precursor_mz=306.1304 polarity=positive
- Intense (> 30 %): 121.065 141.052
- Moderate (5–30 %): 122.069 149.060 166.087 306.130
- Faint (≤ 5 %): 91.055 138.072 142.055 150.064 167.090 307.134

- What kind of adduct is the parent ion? [M+H]+
- Which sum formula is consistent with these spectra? C17H17F2NO2
- Assign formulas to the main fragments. 166.087 C9H12NO2+; 149.060 C9H9O2+; 141.052 C8H7F2+; 121.065 C8H9O+
- SMILES: COc1ccccc1CC(=O)NC(C)c1ccc(F)c(F)c1
- Instrument: Bruker timsTOF Pro 2
- Which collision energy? 20 eV
- CCS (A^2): 170.5
